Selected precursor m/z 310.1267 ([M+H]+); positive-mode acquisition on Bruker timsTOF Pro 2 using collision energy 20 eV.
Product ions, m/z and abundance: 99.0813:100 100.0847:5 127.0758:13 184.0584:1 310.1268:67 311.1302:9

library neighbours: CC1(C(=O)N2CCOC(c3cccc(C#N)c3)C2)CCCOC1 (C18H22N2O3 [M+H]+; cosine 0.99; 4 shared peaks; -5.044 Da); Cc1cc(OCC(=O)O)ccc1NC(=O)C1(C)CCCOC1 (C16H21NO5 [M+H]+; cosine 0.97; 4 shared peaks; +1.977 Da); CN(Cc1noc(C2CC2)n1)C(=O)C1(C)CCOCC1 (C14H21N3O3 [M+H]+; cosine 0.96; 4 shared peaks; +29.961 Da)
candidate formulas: C13H18F3NO4 (+2.0 ppm), C11H15N7O4 (+2.8 ppm), C11H15F4N5O (-6.0 ppm), C12H16FN7S (+7.2 ppm); 34 CHNOPSFCl formulas within 10 ppm
formula: C13H18F3NO4
precursor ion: C13H19F3NO4+
fragments: 127.0758 C7H11O2+, 99.0813 C6H11O+
groups: carboxylic acid, amide, pyrrolidine, trifluoromethyl
smiles: CC1(C(=O)N2CCC(C(=O)O)(C(F)(F)F)C2)CCCOC1
